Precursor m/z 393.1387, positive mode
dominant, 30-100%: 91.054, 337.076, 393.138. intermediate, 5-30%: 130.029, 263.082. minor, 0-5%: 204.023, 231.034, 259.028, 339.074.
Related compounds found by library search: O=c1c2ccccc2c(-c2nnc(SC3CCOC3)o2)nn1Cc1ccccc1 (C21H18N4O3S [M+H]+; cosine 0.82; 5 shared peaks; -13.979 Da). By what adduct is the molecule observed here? [M+H]+. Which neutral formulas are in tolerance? C16H24O11 (-1.1 ppm), C12H20F4N4O6 (-1.2 ppm), C21H20N4O2S (+1.9 ppm), C26H17FN2O (-2.7 ppm), C18H22Cl2N6 (+8.0 ppm); 153 CHNOPSFCl formulas within 10 ppm. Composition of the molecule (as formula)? C21H20N4O2S. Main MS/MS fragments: 337.076 C17H13N4O2S+, 130.029 C8H4NO+, 91.054 C7H7+. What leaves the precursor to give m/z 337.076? C4H8. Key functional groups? thioether, benzene ring. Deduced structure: CCC(C)Sc1nnc(-c2nn(Cc3ccccc3)c(=O)c3ccccc23)o1. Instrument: Bruker timsTOF Pro 2. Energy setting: 20/40/60 eV combined. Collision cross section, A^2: 197.1.
